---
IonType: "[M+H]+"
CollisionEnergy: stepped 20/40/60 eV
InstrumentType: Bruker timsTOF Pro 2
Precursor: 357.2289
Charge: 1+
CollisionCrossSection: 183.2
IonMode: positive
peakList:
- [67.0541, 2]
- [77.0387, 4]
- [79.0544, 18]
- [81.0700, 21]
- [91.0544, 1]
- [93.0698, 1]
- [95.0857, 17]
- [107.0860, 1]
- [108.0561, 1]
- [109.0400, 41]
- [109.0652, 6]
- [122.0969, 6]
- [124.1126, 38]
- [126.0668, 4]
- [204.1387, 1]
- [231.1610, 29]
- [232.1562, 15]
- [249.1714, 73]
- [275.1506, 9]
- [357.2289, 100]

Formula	C20H28N4O2
Smiles	Cn1ccc(C(=O)NC2CCCC3CN(C(=O)C4CC45CCC5)CC32)n1
Name	1-methyl-N-(2-{spiro[2.3]hexane-1-carbonyl}-octahydro-1H-isoindol-4-yl)-1H-pyrazole-3-carboxamide
